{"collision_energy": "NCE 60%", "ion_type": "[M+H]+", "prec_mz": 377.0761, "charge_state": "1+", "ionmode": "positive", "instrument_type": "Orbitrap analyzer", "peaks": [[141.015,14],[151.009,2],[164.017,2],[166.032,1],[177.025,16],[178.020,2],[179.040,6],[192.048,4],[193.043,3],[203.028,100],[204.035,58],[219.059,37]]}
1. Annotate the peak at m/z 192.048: C10H10NOS+
2. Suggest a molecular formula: C18H14F2N2O3S
3. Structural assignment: COc1cccc2sc(N3CC(OC(=O)c4c(F)cccc4F)C3)nc12
